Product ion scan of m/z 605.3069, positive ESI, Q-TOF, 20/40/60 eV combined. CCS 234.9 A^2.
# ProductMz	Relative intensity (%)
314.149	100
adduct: [2M+Na]+
formula: C15H21N3O3
